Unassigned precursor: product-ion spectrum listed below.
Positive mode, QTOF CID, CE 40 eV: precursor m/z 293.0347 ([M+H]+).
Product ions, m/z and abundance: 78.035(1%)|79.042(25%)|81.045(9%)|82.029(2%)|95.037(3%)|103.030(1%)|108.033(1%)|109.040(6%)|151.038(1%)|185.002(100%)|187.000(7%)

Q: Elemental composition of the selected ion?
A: C11H9N4O4S+
Q: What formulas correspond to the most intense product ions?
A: 109.040 C5H5N2O+, 79.042 C5H5N+
Q: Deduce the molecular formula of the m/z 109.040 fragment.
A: C5H5N2O+
Q: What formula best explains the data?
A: C11H8N4O4S
Q: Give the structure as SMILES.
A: S(=O)(=O)(Nc1nnc(-c2ccco2)o1)c1cccnc1
